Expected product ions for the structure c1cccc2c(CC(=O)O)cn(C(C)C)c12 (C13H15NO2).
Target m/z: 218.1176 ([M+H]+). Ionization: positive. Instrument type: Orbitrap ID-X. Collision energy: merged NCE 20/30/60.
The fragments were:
BEGIN PEAKS
	41.0384(0.02)
	43.0541(0.02)
	103.0540(0.12)
	130.0649(1.00)
	157.0881(0.02)
	172.0759(0.04)
	172.1121(0.58)
	174.1026(0.03)
	176.0706(0.35)
	218.1176(0.30)
END PEAKS
